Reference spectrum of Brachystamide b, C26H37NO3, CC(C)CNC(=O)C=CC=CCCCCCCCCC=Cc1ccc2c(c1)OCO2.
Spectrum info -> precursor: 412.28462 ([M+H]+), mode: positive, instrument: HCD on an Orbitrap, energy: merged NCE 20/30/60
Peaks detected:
135.04408 | 100 C8H7O2+
412.28545 | 81 C26H38NO3+
339.19589 | 49 C22H27O3+
86.09629 | 29 C5H12N+
151.07552 | 29
131.04910 | 25 C9H7O+
177.09138 | 21 C11H13O2+
275.20112 | 18
